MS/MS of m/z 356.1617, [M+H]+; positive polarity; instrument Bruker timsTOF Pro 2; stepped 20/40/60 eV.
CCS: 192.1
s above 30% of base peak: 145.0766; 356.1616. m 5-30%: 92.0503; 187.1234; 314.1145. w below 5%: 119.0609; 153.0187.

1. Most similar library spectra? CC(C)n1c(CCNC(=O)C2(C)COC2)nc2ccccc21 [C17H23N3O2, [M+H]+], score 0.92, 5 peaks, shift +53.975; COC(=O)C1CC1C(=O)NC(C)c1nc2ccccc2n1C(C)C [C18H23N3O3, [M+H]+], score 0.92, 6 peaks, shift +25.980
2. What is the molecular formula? C19H21N3O4
3. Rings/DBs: 11
4. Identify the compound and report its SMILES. COC(=O)c1coc(C(=O)NC(C)c2nc3ccccc3n2C(C)C)c1
5. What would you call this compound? methyl 5-({1-[1-(propan-2-yl)-1H-1,3-benzodiazol-2-yl]ethyl}carbamoyl)furan-3-carboxylate
